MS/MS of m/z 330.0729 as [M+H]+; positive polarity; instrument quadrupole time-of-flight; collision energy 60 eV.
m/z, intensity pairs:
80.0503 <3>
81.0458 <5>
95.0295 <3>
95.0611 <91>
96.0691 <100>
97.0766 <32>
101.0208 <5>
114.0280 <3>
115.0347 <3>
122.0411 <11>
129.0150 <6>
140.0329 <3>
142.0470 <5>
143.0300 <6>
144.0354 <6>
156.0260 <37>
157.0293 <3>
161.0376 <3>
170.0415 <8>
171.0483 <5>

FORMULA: C13H13F2N3O3S
SMILES: Cc1c(S(=O)(=O)N2CCOc3c2ccc(F)c3F)cnn1C
